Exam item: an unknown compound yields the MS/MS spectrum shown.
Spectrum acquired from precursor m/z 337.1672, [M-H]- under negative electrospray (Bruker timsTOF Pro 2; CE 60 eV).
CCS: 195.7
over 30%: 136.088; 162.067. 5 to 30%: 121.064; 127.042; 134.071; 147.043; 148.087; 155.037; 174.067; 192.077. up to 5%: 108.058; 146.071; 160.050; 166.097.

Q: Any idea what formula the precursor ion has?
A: C19H21N4O2-
Q: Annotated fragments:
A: 162.067 C8H8N3O-; 148.087 C8H10N3-; 136.088 C7H10N3-
Q: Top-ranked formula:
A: C19H22N4O2
Q: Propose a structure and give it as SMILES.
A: N(C(=O)Cc1cn(C)c2ccccc12)c1cc(C2CCOCC2)[nH]n1
